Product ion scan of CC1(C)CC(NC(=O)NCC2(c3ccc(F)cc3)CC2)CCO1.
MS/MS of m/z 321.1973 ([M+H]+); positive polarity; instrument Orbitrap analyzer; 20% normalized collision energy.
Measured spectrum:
m/z (Th) = 209.1088 95.0856 166.1028 74.0601 130.1228 113.0962 69.0699 321.1974 149.0763 129.0660 56.0496
INTENSITY = 100 57 56 43 24 13 9 6 4 3 3
